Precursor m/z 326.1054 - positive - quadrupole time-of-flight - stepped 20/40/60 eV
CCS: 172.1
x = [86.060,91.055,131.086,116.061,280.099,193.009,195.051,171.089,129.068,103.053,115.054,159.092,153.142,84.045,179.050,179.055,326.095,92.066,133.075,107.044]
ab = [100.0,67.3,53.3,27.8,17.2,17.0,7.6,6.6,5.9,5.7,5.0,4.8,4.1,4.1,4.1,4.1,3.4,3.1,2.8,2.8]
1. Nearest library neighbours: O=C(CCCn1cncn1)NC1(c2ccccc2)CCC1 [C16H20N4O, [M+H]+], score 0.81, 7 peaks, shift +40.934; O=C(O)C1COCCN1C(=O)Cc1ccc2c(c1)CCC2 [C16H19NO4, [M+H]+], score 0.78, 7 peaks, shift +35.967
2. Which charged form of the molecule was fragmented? [M+H]+
3. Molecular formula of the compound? C15H19NO5S
4. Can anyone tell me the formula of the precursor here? C15H20NO5S+
5. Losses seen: CH2O2 (formic acid (or H2O + CO)) to 280.099
6. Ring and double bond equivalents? 7
7. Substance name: 3-(5,6,7,8-tetrahydronaphthalene-2-sulfonamido)oxolane-3-carboxylic acid
8. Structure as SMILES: OC(=O)C1(NS(=O)(=O)c2ccc3c(c2)CCCC3)CCOC1
